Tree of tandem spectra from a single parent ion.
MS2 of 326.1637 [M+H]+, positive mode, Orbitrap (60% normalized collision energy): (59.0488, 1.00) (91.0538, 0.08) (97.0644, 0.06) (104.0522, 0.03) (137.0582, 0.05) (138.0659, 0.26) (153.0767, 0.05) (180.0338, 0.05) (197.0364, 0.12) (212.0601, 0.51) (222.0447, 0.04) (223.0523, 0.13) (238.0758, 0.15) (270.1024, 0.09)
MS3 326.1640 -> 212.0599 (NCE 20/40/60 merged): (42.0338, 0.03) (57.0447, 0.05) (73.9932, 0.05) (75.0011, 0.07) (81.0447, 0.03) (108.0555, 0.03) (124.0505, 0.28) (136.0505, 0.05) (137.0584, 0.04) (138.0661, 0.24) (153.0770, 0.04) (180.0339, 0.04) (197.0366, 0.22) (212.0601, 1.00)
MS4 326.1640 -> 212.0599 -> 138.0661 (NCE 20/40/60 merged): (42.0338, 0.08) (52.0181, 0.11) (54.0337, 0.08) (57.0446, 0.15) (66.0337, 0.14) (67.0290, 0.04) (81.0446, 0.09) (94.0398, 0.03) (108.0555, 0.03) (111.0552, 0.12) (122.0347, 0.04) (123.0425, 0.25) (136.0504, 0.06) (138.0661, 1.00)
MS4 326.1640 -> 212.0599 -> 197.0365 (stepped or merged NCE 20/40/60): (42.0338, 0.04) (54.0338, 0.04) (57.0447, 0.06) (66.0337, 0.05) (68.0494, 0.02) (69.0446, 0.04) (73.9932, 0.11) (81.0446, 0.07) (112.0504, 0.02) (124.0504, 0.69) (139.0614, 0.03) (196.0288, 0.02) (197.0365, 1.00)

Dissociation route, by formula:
C14H24N5O2S+ -(C7H14O)-> C7H10N5OS+ -(CH3)-> C6H7N5OS+
1. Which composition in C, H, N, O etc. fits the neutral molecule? C14H23N5O2S
2. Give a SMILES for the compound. CCC(C)Sc1nnc(-c2cn(C)nc2OC)n1CCOC
